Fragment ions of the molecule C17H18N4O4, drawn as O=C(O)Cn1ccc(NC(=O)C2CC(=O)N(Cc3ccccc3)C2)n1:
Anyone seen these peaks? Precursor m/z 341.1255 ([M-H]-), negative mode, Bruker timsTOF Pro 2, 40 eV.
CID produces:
98.0242 (100), 217.0975 (32), 178.0619 (6), 150.0673 (5), 188.0712 (4), 200.0720 (4), 81.0327 (2), 70.0298 (2)
Ion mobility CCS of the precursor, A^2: 178.2
